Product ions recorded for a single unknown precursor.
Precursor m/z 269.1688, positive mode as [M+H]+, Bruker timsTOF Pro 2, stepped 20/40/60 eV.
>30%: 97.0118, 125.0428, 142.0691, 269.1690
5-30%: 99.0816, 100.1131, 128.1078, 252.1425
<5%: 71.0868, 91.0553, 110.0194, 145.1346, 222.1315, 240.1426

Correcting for [M+H]+, the parent compound comes out at 269.1688 - 1.0073 = 268.1615 Da.
Against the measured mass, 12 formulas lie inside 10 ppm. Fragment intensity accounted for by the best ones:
C14H24N2OS +2.2 ppm, 100%
C11H22F2N2O3 +6.2 ppm, 75%
C7H21FN8S +7.9 ppm, 38%
Peak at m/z 97.0118: consistent with C5H5S+ from C14H24N2OS, impossible for C11H22F2N2O3.
The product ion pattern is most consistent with C14H24N2OS (mass error +2.2 ppm, RDBE 4).
Formulas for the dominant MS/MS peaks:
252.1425 C14H22NOS+, loss of ammonia (H3N)
142.0691 C7H12NS+, loss of C7H13NO
128.1078 C7H14NO+, loss of C7H11NS
125.0428 C7H9S+, loss of C7H16N2O
100.1131 C6H14N+, loss of C8H11NOS
99.0816 C6H11O+, loss of C8H14N2S
97.0118 C5H5S+, loss of C9H20N2O
91.0553 C7H7+, loss of C7H18N2OS
Annotation: CCC(CC)(CN)C(=O)NC(C)Cc1cccs1, C14H24N2OS
